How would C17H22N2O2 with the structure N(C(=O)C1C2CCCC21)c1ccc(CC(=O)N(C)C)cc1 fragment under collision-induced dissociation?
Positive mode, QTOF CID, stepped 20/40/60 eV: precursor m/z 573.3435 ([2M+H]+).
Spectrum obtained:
+++ (>30%): [287.176 [C17H23N2O2+]]
++ (5-30%): [214.122 [C14H16NO+], 109.065 [C7H9O+], 106.066 [C7H8N+]]
+ (<5%): [242.117 [C15H16NO2+], 205.097 [C11H13N2O2+]]
CCS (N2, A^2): 237.8
